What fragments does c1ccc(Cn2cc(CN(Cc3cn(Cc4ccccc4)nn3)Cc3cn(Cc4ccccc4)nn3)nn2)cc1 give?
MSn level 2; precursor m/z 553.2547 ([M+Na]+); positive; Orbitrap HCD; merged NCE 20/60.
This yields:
HIGH, >30%:
262.1065 553.2547 [C30H30N10Na+]
MID, 5-30%:
86.0597 91.0538 [C7H7+] 209.0798 [C10H10N4Na+] 223.0956 [C11H12N4Na+] 234.0999 235.0956 [C12H12N4Na+] 261.0989 380.1602 [C20H19N7Na+]
